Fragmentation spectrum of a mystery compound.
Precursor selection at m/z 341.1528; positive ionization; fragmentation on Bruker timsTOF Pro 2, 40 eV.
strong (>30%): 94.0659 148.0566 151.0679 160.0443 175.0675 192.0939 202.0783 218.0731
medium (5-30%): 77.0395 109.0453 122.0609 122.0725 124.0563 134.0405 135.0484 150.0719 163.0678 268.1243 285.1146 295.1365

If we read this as [M+H]+, the neutral should be 341.1528 - 1.0073 = 340.1455 Da.
Mass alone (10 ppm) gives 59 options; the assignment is C17H17FN6O, error +2.2 ppm, RDBE 12.
Observed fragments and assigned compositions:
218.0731 C11H9FN3O+, loss of C6H9N3
202.0783 C11H9FN3+, loss of C6H9N3O
192.0939 C10H11FN3+, loss of C7H7N3O
175.0675 C10H8FN2+, loss of C7H10N4O
163.0678 C9H8FN2+, loss of C8H10N4O
160.0443 C9H5FN2+, loss of C8H13N4O
109.0453 C7H6F+, loss of C10H12N6O; fluorobenzyl
The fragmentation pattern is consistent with Cc1cc(F)ccc1-n1ccc(NC(=O)C2CCc3[nH]nnc3C2)n1, formula C17H17FN6O.
